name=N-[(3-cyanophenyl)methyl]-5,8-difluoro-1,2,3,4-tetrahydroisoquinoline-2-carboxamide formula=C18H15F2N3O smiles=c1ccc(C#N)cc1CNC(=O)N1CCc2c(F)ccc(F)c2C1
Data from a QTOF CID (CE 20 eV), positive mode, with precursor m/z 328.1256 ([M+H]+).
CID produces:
328.126 (rel. 61)
196.057 (rel. 41)
170.078 (rel. 100)
153.051 (rel. 7)
116.050 (rel. 4)
